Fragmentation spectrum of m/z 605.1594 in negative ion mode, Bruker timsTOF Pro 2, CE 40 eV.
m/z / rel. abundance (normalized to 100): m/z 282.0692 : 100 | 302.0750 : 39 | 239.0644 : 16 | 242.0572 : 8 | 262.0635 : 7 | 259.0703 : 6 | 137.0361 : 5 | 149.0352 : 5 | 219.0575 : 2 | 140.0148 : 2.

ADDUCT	[2M-H]-
NEUTRAL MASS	303.0831
FORMULA	C12H12F3N3O3
FRAGMENTS	282.0692 C12H10F2N3O3-, 262.0635 C12H9FN3O3-, 259.0703 C11H10F3N2O2-, 242.0572 C12H8N3O3-, 149.0352 C7H5N2O2-, 137.0361 C6H5N2O2-
SMILES	NC(=O)C1CN(C(=O)c2ccc(O)nc2)CC1C(F)(F)F
